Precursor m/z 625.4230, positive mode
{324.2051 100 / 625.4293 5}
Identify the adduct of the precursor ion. [2M+Na]+
Based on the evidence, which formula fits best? C18H27N3O
MS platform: Bruker timsTOF Pro 2
Collision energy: 20 eV
Collision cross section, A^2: 273.4
